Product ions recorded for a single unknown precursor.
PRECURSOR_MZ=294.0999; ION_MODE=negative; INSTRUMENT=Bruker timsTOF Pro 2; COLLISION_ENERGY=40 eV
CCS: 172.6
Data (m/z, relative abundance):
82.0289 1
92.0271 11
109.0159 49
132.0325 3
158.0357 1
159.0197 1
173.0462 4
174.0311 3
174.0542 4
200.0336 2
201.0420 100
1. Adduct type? [M-H]-
2. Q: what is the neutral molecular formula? C15H13N5O2
3. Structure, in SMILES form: O=C(Nc1nnc[nH]1)c1cccc(OCc2cccnc2)c1
4. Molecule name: 3-[(pyridin-3-yl)methoxy]-N-(4H-1,2,4-triazol-3-yl)benzamide
